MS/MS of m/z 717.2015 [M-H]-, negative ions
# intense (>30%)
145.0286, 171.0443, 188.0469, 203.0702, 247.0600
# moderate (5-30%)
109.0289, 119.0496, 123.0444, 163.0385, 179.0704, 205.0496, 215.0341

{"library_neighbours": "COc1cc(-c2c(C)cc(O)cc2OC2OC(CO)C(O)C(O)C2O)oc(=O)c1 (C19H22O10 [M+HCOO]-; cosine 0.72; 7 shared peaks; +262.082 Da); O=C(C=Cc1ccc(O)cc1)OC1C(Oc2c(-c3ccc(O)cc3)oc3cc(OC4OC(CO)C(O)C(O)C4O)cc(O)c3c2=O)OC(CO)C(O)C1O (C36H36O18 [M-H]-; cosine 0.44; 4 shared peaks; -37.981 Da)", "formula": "C34H38O17", "precursor_ion": "C34H37O17-", "fragments": "247.0600 C13H11O5-, 203.0702 C12H11O3-, 188.0469 C11H8O3-", "diagnostic_ions": "163.0385 = coumarate", "class": "Organooxygen compounds", "groups": "ester; phenol; alcohol; methoxy; glycoside; benzene ring", "smiles": "COc1cc(-c2c(C)cc(OC3OC(CO)C(O)C(O)C3O)cc2OC2OC(CO)C(O)C(O)C2OC(=O)C=Cc2ccc(O)cc2)oc(=O)c1", "name": "Aloenin B", "reported_from": "Aloe vera, Aloe ferox, Aloe castellorum and others", "instrument": "Orbitrap ID-X", "collision_energy": "NCE 60%"}
